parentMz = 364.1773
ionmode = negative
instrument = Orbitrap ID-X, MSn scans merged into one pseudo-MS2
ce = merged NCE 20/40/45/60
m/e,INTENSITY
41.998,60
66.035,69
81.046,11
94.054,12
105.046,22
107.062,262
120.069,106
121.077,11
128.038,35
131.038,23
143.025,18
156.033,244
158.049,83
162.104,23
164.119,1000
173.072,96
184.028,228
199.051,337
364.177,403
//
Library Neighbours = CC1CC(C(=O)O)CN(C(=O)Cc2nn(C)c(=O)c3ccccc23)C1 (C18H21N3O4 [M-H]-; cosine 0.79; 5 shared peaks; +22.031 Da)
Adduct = [M-H]-
Formula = C20H23N5O2
Fragments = 199.051 C11H7N2O2-, 164.119 C9H14N3-, 156.033 C9H4N2O-, 120.069 C7H8N2-, 107.062 C6H7N2-
Diagnostic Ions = 41.998 = cyanate
Smiles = Cc1[nH]ncc1C1CCN(C(=O)Nc2ccc3ccc(=O)n(C)c3c2)CC1
